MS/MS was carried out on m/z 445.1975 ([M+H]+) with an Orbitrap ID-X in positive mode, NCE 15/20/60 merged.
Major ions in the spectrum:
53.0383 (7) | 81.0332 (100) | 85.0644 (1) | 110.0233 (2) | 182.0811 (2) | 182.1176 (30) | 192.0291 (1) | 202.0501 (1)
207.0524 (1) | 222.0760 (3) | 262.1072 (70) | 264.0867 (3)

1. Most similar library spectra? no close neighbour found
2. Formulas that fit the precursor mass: C16H28N8O5S (-0.3 ppm), C23H28N2O7 (+1.3 ppm), C17H35ClFN4O2PS (+2.6 ppm), C20H32ClF3O5 (+2.7 ppm), C17H30ClN8O2P (-3.5 ppm); 91 CHNOPSFCl formulas within 5 ppm
3. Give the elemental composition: C23H28N2O7
4. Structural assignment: COc1cc(NC(=O)C2C3C=CC4(CN(CC5CCCO5)C(=O)C24)O3)cc(OC)c1OC
